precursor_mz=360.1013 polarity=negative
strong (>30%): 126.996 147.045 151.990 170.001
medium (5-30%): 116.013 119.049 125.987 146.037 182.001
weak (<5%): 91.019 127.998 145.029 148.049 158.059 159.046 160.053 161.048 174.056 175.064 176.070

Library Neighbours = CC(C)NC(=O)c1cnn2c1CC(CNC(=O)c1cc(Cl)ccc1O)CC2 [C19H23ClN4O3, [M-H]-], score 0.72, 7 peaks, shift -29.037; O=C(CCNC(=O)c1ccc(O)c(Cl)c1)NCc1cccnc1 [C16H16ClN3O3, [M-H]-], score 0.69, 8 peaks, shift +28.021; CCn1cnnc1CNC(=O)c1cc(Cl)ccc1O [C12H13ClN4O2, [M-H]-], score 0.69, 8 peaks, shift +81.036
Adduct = [M-H]-
Formula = C19H20ClNO4
Precursor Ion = C19H19ClNO4-
Fragments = 170.001 C7H5ClNO2-; 151.990 C7H3ClNO-; 147.045 C9H7O2-; 126.996 C6H4ClO-; 116.013 C7H2NO-
Smiles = COc1cc2c(cc1OC)CCN(C(=O)c1cc(Cl)ccc1O)CC2
Instrument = Bruker timsTOF Pro 2
Collision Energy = 60 eV
Ccs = 190.0
